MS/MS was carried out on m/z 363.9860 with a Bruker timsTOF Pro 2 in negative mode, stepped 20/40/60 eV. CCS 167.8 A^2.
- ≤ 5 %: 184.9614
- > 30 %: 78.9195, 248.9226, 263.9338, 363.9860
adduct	[M-H]-
formula	C12H16BrNO5S
smiles	COc1cc(Br)cc(S(=O)(=O)NC(C(=O)O)C(C)C)c1
